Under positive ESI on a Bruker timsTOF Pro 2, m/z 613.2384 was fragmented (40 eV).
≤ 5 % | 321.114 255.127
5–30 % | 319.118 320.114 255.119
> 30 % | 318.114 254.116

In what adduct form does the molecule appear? [2M+Na]+. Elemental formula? C15H21NO3S. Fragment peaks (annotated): 318.114 C15H21NNaO3S+, 254.116 C14H17NNaO2+. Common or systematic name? 3-methanesulfinyl-2-methyl-N-(2,3,4,5-tetrahydro-1-benzoxepin-5-yl)propanamide. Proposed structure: C(=O)(NC1CCCOc2ccccc21)C(C)CS(C)=O.
